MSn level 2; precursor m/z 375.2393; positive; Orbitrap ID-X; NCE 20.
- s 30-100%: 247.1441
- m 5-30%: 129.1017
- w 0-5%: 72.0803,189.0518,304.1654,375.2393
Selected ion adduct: [M+H]+. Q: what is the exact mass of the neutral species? 374.2318. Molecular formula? C20H30N4O3. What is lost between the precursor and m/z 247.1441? C6H12N2O. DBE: 8. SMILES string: CNC(=O)C1CCCN1C(=O)NCC(c1cccc(OC)c1)N1CCCC1.
